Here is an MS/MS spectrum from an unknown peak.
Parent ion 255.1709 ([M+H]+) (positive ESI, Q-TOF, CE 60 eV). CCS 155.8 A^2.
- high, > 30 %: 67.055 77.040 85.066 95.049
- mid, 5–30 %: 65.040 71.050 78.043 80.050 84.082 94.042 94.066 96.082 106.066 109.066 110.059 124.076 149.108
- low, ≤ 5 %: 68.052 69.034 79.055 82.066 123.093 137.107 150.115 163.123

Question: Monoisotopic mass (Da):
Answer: 254.1630
Question: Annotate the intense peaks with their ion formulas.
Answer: 85.066 C5H9O+; 77.040 C6H5+; 67.055 C5H7+
Question: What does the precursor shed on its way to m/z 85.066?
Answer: C8H14N2O2
Question: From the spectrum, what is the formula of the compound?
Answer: C13H22N2O3
Question: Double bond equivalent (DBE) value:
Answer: 4
Question: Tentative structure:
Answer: COCCC1(C(=O)N2CCCNC(=O)C2C)CC1
